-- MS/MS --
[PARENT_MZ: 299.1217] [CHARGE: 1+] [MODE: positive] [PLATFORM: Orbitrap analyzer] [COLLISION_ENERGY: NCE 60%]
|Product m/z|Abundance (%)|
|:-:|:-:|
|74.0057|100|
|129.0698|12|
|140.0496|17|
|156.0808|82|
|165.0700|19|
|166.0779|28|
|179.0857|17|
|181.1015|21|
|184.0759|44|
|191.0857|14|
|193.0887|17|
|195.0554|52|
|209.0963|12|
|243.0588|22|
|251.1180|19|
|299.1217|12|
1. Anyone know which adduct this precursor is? [M+H]+
2. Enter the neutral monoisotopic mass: 298.1140
3. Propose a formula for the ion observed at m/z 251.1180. C16H15N2O+
4. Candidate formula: C17H18N2OS
5. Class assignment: Organoheterocyclic compounds > Diazanaphthalenes
6. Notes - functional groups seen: thioether; benzene ring; pyrimidine
7. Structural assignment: c12[nH]c(SC)nc(=O)c1C1(CCCC1)Cc1ccccc1-2
